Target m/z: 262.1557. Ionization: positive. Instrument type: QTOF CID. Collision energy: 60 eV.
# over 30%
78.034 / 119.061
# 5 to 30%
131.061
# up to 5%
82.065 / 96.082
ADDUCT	[M+H]+
FORMULA	C14H19N3O2
SMILES	OC1(CNCc2cnc3ccccn23)CCOCC1
